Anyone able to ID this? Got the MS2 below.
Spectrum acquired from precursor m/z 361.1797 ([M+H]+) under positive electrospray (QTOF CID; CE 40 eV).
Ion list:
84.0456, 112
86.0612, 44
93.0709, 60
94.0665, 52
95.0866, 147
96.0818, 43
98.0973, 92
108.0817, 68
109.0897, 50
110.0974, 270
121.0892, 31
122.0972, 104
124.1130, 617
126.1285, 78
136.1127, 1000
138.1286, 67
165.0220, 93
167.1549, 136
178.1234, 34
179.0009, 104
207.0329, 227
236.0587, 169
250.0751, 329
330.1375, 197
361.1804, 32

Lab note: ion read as [M+H]+, so M = 361.1797 - 1.0073 = 360.1724 Da.
formula_candidates=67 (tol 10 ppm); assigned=C19H25ClN4O; error=+2.0 ppm; rdbe=9
Fragment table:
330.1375 C18H21ClN3O+, loss of methylamine (CH5N)
250.0751 C12H13ClN3O+, loss of C7H13N
236.0587 C11H11ClN3O+, loss of C8H15N
207.0329 C10H8ClN2O+, loss of C9H18N2
167.1549 C10H19N2+, loss of C9H7ClN2O
136.1127 C9H14N+, loss of C10H12ClN3O
124.1130 C8H14N+, loss of C11H12ClN3O
110.0974 C7H12N+, loss of C12H14ClN3O
95.0866 C7H11+, loss of C12H15ClN4O
Identified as CN1CCCC12CCN(CCC(=O)Nc1ccc(C#N)c(Cl)c1)CC2 (molecular formula C19H25ClN4O).
